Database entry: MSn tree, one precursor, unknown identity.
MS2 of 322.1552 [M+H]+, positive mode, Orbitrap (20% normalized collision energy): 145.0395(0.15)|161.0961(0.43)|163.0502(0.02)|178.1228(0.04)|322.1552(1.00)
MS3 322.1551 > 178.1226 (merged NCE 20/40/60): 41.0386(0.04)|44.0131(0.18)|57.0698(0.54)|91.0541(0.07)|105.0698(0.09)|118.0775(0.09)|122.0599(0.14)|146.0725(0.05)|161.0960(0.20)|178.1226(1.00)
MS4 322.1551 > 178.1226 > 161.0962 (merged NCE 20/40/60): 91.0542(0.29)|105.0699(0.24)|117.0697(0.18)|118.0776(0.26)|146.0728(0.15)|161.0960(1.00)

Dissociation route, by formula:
C19H20N3O2+ -(C8H4N2O)-> C11H16NO+ -(H3N)-> C11H13O+
Proposed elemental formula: C19H19N3O2. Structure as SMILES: CC(C)(C)c1ccc(C(=O)Nc2cc(-c3ccccn3)no2)cc1. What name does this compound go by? 4-TERT-BUTYL-N-[3-(PYRIDIN-2-YL)-1,2-OXAZOL-5-YL]BENZAMIDE.
